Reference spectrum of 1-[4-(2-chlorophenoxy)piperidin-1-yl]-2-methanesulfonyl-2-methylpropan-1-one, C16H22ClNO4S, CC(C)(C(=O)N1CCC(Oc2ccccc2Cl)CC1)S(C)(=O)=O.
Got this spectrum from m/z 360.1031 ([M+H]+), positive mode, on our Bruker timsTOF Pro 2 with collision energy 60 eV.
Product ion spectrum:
84.081 999 C5H10N+; 110.097 827 C7H12N+; 82.065 703 C5H8N+; 83.073 509 C5H9N+; 124.113 381 C8H14N+; 125.119 291 C8H15N+; 68.050 281 C4H6N+; 112.076 184 C6H10NO+; 96.081 171 C6H10N+; 138.092 137 C8H12NO+; 70.065 136 C4H8N+; 152.107 130 C9H14NO+; 97.089 116 C6H11N+; 176.107 107 C11H14NO+; 252.114 94 C14H19ClNO+; 67.054 79 C5H7+; 80.049 75 C5H6N+; 69.034 62 C4H5O+; 110.060 59 C6H8NO+; 98.060 56 C5H8NO+
Collision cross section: 179.8
